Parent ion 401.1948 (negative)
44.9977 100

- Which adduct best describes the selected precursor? [M+HCOO]-
- Based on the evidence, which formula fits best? C18H24N6O2
- Please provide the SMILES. CN(C)C(=O)c1ccc(C(=O)N2CCC(c3nc(N)n(C)n3)CC2)cc1
- Instrument: Orbitrap ID-X
- Collision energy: NCE 15/20/60 merged
